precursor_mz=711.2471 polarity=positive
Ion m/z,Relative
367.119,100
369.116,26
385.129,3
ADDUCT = [2M+Na]+
FORMULA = C19H21ClN2O2
INSTRUMENT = Bruker timsTOF Pro 2
COLLISION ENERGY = 20 eV
CCS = 256.8
